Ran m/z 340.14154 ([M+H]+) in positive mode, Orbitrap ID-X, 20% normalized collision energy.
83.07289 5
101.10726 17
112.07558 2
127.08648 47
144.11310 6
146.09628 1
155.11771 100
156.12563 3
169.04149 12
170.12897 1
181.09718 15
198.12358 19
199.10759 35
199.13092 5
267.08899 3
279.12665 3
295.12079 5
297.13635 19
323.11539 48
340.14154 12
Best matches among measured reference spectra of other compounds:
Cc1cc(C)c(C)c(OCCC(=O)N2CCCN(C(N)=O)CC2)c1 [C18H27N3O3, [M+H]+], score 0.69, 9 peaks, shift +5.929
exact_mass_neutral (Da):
339.1350
What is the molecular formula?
C16H22ClN3O3
Annotation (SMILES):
Cc1cc(Cl)ccc1OC(C)C(=O)N1CCCN(C(N)=O)CC1
